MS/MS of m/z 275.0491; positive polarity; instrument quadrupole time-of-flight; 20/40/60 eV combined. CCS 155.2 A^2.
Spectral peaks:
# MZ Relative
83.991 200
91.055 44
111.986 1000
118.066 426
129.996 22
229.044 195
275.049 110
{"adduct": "[M+H]+", "neutral_mass": "274.0412", "precursor_ion": "C13H11N2O3S+", "fragments": "229.044 C12H9N2OS+, 118.066 C8H8N+, 111.986 C4H2NOS+, 91.055 C7H7+, 83.991 C3H2NS+", "neutral_losses": "CH2O2 (formic acid (or H2O + CO)) to 229.044", "diagnostic_ions": "91.055 = benzyl/tropylium", "formula": "C13H10N2O3S", "rdbe": "10", "groups": "carboxylic acid; amide; benzene ring; thiazole", "smiles": "O=C(O)C1CN(C(=O)c2cscn2)c2ccccc21"}
